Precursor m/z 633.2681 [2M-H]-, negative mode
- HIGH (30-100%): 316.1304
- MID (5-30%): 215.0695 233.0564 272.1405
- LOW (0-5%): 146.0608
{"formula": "C16H19N3O4", "precursor_ion": "C32H37N6O8-", "smiles": "OC(=O)c1cccc(C(=O)NC(C)c2nc(C(C)(C)C)no2)c1", "name": "3-{[1-(3-tert-butyl-1,2,4-oxadiazol-5-yl)ethyl]carbamoyl}benzoic acid", "instrument": "Bruker timsTOF Pro 2", "collision_energy": "40 eV", "ccs": "252.5"}
